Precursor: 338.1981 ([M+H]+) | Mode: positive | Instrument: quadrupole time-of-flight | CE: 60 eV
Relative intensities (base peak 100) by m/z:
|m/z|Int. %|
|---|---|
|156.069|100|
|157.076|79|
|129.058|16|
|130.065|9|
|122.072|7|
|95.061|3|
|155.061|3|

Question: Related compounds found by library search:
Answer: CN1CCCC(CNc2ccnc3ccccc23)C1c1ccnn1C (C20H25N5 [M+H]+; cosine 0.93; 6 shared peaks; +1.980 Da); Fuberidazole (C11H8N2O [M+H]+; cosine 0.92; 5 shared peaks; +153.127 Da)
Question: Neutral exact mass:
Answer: 337.1903
Question: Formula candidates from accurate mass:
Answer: C19H23N5O (+1.7 ppm), C16H27N5OS (-8.3 ppm), C16H33ClNO2P (-8.7 ppm); 23 CHNOPSFCl formulas within 10 ppm
Question: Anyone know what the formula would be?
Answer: C19H23N5O
Question: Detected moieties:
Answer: tertiary amine, benzene ring, pyridine, morpholine, pyrazole
Question: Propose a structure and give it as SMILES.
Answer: CN1CCOC(CNc2ccnc3ccccc23)C1c1ccnn1C
